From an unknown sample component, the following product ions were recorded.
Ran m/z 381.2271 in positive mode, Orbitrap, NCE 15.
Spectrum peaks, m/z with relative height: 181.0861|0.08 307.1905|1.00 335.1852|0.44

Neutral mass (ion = [M+H]+): 381.2271 - 1.0073 = 380.2198 Da.
Accurate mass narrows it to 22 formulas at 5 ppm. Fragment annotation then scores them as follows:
C21H32O6 -0.2 ppm, 100%
C17H28F4N4O -0.3 ppm, 95%
C15H25FN10O +0.4 ppm, 95%
C19H34F2O3S +0.4 ppm, 95%
C22H28N4O2 -3.7 ppm, 95%
m/z 181.0861 cannot arise from C22H28N4O2, but from C21H32O6 it is readily C10H13O3+.
Top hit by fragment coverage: C21H32O6 [-0.2 ppm, RDBE 6]
Peak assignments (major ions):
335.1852 C19H27O5+, loss of ethanol (C2H6O)
307.1905 C18H27O4+, loss of C3H6O2
181.0861 C10H13O3+, loss of C11H20O3
Give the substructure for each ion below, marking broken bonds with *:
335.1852 *C(=O)Cc1c(C(=O)CCCCCCC)cc(OC)c(OC)c1OC
307.1905 *Cc1c(C(=O)CCCCCCC)cc(OC)c(OC)c1OC
181.0861 *Cc1c(*)cc(OC)c(OC)c1OC
Here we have Ethyl 2-(2,3,4-trimethoxy-6-(1-octanoyl)phenyl)acetate, C21H32O6, whose SMILES is CCCCCCCC(=O)c1cc(OC)c(OC)c(OC)c1CC(=O)OCC.
Which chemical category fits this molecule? Organic oxygen compounds > Organooxygen compounds > Carbonyl compounds
